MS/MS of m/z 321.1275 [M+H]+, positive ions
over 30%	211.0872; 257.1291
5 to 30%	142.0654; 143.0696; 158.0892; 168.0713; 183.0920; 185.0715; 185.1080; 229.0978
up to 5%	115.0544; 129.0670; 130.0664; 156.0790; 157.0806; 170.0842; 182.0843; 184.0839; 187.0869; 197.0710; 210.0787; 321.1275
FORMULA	C16H20N2O3S
PRECURSOR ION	C16H21N2O3S+
FRAGMENTS	257.1291 C15H17N2O2+, 229.0978 C13H13N2O2+, 211.0872 C13H11N2O+, 185.1080 C12H13N2+, 185.0715 C11H9N2O+
SMILES	CCOC(=O)c1cnc2ccc(C)cc2c1NCCS(C)=O
INSTRUMENT	Bruker timsTOF Pro 2
COLLISION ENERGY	stepped 20/40/60 eV
CCS	174.1
